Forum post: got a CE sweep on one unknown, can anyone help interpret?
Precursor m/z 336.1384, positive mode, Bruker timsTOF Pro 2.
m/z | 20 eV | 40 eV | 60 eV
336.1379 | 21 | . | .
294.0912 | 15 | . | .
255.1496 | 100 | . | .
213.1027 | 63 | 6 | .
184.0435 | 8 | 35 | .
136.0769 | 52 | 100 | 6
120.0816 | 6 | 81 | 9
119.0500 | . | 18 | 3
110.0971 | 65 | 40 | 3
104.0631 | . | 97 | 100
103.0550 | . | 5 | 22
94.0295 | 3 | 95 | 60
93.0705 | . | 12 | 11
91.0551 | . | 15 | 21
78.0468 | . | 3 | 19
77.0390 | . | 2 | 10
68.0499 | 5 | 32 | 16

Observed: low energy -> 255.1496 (C16H19N2O+) base peak; high energy -> 104.0631 (C8H8+) base peak.
Question: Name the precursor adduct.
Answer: [M+H]+
Question: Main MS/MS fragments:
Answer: 294.0912 C13H16N3O3S+, 255.1496 C16H19N2O+, 213.1027 C13H13N2O+, 184.0435 C8H10NO2S+, 136.0769 C8H10NO+, 120.0816 C8H10N+, 119.0500 C8H7O+, 110.0971 C7H12N+
Question: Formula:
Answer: C16H21N3O3S
Question: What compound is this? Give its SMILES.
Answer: CC(C)n1cccc1C(=O)NCc1ccc(CS(N)(=O)=O)cc1
